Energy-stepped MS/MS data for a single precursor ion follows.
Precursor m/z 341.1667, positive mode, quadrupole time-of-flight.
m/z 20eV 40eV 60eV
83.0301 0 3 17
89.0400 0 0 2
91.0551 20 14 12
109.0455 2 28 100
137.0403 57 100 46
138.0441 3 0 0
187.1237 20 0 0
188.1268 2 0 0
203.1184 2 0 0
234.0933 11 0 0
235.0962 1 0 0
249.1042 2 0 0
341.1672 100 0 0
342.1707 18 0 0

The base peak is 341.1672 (C20H22FN2O2+) when the collision energy is low and 109.0455 (C7H6F+) when it is high.
1. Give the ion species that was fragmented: [M+H]+
2. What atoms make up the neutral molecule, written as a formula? C20H21FN2O2
3. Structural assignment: Cc1ccc(C(=O)N2CCC(C(=O)NCc3ccccc3)C2)cc1F
